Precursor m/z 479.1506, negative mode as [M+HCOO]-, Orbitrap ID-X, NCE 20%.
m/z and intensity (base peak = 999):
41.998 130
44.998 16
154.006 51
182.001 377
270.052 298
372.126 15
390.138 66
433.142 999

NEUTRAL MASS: 434.1521
PRECURSOR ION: C22H25ClFN4O5-
FRAGMENTS: 390.138 C20H22ClFN3O2-; 41.998 CNO-
DIAGNOSTIC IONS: 41.998 = cyanate
FORMULA: C21H24ClFN4O3
RDBE: 11
CLASS: Benzene and substituted derivatives / N-phenylureas
GROUPS: amide; tertiary amine; urea; benzene ring; piperazine; aryl fluoride; aryl chloride
SMILES: CC1CN(Cc2ccc(F)cc2)CCN1C(=O)COc1ccc(Cl)cc1NC(N)=O
